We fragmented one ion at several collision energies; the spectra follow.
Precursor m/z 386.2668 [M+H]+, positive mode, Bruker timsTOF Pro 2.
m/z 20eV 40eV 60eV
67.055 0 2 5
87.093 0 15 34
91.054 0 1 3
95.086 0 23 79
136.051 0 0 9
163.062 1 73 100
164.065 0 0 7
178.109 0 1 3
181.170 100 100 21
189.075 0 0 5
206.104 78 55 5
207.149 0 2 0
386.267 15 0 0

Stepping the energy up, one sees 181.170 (C11H21N2+) lose its lead to 163.062 (C7H7N4O+).
1. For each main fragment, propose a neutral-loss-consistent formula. 206.104 C9H12N5O+; 181.170 C11H21N2+; 163.062 C7H7N4O+; 95.086 C7H11+; 87.093 C4H11N2+
2. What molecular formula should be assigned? C20H31N7O
3. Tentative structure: c1nc(N2CCNCC2)ncc1NC(=O)N1CCN(C2CC3CCC2C3)CC1
